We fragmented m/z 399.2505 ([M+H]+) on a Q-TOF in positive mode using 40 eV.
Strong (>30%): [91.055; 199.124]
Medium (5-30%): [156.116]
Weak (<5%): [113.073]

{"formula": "C21H30N6O2", "smiles": "CNC(=O)NC1CCN(CC(=O)NCc2c(C)nn(Cc3ccccc3)c2C)C1"}
